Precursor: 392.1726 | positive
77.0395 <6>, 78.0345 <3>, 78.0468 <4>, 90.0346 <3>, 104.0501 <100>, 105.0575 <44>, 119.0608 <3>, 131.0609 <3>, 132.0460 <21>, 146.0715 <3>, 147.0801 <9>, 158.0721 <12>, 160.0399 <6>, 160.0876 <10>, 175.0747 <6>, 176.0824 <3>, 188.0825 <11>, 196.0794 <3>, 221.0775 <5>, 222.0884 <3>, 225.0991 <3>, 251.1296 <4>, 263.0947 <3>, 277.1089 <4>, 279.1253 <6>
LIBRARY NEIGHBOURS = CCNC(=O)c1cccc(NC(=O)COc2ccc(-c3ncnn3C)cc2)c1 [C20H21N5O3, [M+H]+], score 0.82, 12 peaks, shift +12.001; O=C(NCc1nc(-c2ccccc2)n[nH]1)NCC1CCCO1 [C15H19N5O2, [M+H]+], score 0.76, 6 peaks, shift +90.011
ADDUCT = [M+H]+
FORMULA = C21H21N5O3
DIAGNOSTIC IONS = 77.0395 = phenyl
SMILES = Cn1cnc(-c2ccc(OCC(=O)Nc3cccc(C(=O)NC4CC4)c3)cc2)n1
NAME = N-cyclopropyl-3-{2-[4-(1-methyl-1H-1,2,4-triazol-3-yl)phenoxy]acetamido}benzamide
INSTRUMENT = Bruker timsTOF Pro 2
COLLISION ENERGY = 60 eV
CCS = 190.8
